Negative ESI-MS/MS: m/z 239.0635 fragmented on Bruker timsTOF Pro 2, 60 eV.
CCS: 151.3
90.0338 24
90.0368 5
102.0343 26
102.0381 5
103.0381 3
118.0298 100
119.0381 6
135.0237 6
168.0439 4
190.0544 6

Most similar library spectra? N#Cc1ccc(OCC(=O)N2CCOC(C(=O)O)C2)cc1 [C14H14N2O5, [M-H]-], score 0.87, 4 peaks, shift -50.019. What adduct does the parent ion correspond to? [M-H]-. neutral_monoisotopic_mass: 240.0699. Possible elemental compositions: C11H10F2N2O2 (-1.1 ppm), C8H17ClN2O2S (+3.5 ppm), C14H9FN2O (+3.7 ppm), C13H14ClFO (-3.9 ppm); 17 CHNOPSFCl formulas within 10 ppm. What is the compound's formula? C14H9FN2O. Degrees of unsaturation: 11. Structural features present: amide, nitrile, benzene ring, aryl fluoride. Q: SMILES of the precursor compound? N#Cc1cccc(C(=O)Nc2ccccc2F)c1. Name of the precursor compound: 3-cyano-N-(2-fluorophenyl)benzamide.
